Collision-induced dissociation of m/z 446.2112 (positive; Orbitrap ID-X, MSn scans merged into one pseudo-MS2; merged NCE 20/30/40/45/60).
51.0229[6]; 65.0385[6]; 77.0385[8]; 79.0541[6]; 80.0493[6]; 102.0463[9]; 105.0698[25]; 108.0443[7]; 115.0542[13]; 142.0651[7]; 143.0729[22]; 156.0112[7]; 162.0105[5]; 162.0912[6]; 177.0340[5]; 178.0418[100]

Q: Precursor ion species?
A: [M+H]+
Q: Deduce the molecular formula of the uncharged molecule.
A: C23H31N3O4S
Q: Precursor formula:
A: C23H32N3O4S+
Q: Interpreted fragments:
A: 143.0729 C10H9N+; 115.0542 C9H7+; 105.0698 C8H9+
Q: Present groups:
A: amide; tertiary amine; sulfonamide; benzene ring; morpholine
Q: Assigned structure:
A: c1(C2CN(CCCNS(=O)(=O)c3ccc(NC(=O)C(C)C)cc3)CCO2)ccccc1
